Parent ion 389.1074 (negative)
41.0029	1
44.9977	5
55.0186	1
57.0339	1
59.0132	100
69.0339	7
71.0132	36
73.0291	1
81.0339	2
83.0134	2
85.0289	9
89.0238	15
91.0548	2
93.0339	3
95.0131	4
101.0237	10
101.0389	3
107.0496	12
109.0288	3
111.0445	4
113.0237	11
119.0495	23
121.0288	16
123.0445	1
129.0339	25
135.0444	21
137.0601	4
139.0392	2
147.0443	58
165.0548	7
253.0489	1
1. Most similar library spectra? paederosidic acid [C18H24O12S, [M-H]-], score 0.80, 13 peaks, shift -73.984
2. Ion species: [M-H]-
3. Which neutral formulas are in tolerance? C21H24ClO3P (-1.2 ppm), C19H12F2N8 (-1.6 ppm), C16H22O11 (-3.9 ppm), C15H23ClN4O4S (+4.7 ppm); 75 CHNOPSFCl formulas within 5 ppm
4. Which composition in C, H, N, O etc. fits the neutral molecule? C16H22O11
5. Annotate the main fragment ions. 147.0443 C9H7O2-, 135.0444 C8H7O2-, 129.0339 C9H5O-, 121.0288 C7H5O2-, 119.0495 C8H7O-, 89.0238 C3H5O3-, 71.0132 C3H3O2-, 59.0132 C2H3O2-
6. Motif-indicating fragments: 113.0237 = hexuronic-acid or hexose ring fragment; 59.0132 = acetate or sugar cross-ring ion
7. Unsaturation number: 6
8. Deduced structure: O=C(O)C1=COC(OC2OC(CO)C(O)C(O)C2O)C2C1C=CC2(O)CO
9. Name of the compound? Monotropein
10. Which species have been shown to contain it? Pyrola elliptica, Galium mollugo and others
11. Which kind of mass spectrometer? Orbitrap ID-X
12. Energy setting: NCE 60
